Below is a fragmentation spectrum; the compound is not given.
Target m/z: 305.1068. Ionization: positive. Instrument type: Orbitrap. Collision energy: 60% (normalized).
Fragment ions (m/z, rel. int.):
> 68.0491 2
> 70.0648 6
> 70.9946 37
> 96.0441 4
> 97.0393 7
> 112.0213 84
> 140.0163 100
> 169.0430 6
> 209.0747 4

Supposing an [M+H]+ ion, M works out to 305.1068 - 1.0073 = 304.0995 Da.
Candidate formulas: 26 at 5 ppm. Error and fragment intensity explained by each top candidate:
C14H16N4O2S +0.4 ppm, 100%
C11H20ClF3N2S +2.4 ppm, 58%
C9H17ClN8S +3.2 ppm, 96%
C11H17FN4O3S -3.3 ppm, 100%
C9H16F4N4OS +4.7 ppm, 56%
Rather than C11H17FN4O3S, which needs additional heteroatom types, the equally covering C14H16N4O2S is selected (+0.4 ppm, RDBE 9).
Can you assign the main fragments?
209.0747 C10H13N2OS+, loss of C4H4N2O
169.0430 C7H9N2OS+, loss of C7H8N2O
140.0163 C6H6NOS+, loss of C8H11N3O
112.0213 C5H6NS+, loss of C9H11N3O2
97.0393 C4H5N2O+, loss of C10H12N2OS
96.0441 C5H6NO+, loss of C9H11N3OS
70.0648 C4H8N+, loss of C10H9N3O2S; pyrrolinium (proline/pyrrolidine immonium)
Substructure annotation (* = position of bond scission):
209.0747 *C1CCN(C(=O)c2sc(C)nc2C)C1
140.0163 *C(=O)c1sc(C)nc1C
112.0213 *c1sc(C)nc1C
97.0393 *Oc1cnccn1
The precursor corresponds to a C14H16N4O2S species with structure C1(Oc2cnccn2)CCN(C(=O)c2sc(C)nc2C)C1.
Isomeric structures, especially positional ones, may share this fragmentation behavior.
